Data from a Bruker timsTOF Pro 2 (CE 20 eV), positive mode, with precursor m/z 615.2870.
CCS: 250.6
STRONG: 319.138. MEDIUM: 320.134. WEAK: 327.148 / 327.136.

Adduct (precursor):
[2M+Na]+
Formula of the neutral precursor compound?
C13H20N4O4
Note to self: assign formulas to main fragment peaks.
319.138 C13H20N4NaO4+
